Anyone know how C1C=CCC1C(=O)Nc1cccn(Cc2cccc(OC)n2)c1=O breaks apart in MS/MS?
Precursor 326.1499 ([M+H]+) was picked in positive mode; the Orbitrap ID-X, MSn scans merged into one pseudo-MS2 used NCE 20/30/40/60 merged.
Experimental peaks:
52.0307 (9) [C4H4+] 53.0385 (8) [C4H5+] 65.0385 (5) [C5H5+] 67.0540 (28) [C5H7+] 77.0385 (5) [C6H5+] 79.0416 (9) [C5H5N+] 79.0541 (11) [C6H7+] 92.0494 (6) [C6H6N+] 94.0650 (10) [C6H8N+] 95.0490 (11) [C6H7O+] 107.0365 (6) [C6H5NO+] 110.0473 (4) [C5H6N2O+] 122.0600 (6) [C7H8NO+] 123.0677 (4) [C7H9NO+] 140.0705 (73) 200.0580 (5) [C11H8N2O2+] 215.0816 (10) [C12H11N2O2+] 232.1081 (100) [C12H14N3O2+] 308.1395 (10) [C18H18N3O2+] 326.1495 (4) [C18H20N3O3+]
